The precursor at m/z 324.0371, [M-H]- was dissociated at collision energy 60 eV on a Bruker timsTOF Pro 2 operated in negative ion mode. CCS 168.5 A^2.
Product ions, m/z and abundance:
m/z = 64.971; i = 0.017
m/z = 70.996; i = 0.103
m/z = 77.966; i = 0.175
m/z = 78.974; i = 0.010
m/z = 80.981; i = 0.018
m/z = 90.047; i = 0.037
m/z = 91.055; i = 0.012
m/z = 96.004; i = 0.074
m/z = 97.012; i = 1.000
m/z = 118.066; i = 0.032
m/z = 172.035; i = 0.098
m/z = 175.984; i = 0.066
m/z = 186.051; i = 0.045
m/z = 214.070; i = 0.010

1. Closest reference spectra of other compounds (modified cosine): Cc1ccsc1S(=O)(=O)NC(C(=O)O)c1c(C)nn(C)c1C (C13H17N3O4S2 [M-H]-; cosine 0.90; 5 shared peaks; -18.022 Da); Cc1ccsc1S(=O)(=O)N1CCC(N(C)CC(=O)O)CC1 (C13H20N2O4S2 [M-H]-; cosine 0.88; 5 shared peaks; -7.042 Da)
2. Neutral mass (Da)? 325.0442
3. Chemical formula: C14H15NO4S2
4. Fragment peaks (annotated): 175.984 C5H6NO2S2-; 118.066 C8H8N-; 97.012 C5H5S-; 96.004 C5H4S-; 90.047 C7H6-; 77.966 NO2S-
5. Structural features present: carboxylic acid; sulfonamide; benzene ring; thiophene
6. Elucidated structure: Cc1ccsc1S(=O)(=O)NCCc1ccc(C(=O)O)cc1
7. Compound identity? 4-[2-(3-methylthiophene-2-sulfonamido)ethyl]benzoic acid
